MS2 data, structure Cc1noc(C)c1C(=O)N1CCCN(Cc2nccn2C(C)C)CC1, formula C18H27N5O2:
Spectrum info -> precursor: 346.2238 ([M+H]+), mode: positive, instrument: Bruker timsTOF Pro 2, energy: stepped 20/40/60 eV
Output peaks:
above 30% of base peak: 346.224 123.092 81.045 193.098 | 5-30%: 124.040 82.029 236.140 151.087 | below 5%: 181.097
Collision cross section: 182.2
